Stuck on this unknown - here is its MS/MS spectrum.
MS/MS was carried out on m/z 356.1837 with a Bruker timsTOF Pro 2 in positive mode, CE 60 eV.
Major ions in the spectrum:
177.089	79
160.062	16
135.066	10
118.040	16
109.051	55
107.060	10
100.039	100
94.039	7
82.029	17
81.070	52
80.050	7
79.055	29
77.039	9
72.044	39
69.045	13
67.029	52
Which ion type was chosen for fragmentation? [M+H]+
What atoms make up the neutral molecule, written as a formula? C17H21N7O2
Structural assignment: N(c1cc(-n2cccn2)nc(N)n1)C1CCC(N2C(=O)CCC2=O)CC1
